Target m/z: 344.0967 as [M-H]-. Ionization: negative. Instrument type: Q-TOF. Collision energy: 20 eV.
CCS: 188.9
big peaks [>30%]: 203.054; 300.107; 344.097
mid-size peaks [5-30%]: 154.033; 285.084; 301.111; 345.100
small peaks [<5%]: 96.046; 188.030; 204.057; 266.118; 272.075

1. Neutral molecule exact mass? 345.1035
2. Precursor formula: C18H18NO4S-
3. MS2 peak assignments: 300.107 C17H18NO2S-; 203.054 C12H11OS-; 154.033 C7H8NOS-
4. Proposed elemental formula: C18H19NO4S
5. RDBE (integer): 10
6. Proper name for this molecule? (2R)-1-[4-(4-methoxyphenyl)-5-methylthiophene-2-carbonyl]pyrrolidine-2-carboxylic acid
7. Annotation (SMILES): COc1ccc(-c2cc(C(=O)N3CCCC3C(=O)O)sc2C)cc1
